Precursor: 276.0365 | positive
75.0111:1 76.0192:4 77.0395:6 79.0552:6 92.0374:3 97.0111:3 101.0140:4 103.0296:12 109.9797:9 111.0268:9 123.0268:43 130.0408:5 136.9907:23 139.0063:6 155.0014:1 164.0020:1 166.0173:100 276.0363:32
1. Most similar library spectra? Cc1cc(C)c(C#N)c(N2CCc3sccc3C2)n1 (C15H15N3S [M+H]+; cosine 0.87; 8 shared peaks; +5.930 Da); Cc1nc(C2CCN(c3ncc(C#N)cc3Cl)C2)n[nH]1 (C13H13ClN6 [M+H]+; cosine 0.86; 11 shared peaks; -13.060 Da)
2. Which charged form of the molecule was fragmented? [M+H]+
3. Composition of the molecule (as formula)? C13H10ClN3S
4. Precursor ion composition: C13H11ClN3S+
5. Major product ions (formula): 166.0173 C7H5ClN3+, 139.0063 C6H4ClN2+, 136.9907 C6H2ClN2+, 130.0408 C7H4N3+, 123.0268 C7H7S+, 111.0268 C6H7S+, 109.9797 C5HClN+, 103.0296 C6H3N2+
6. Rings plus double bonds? 10
7. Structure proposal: N#Cc1cnc(N2CCc3sccc3C2)c(Cl)c1
8. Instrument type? Bruker timsTOF Pro 2
9. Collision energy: 20/40/60 eV combined
10. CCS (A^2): 160.8
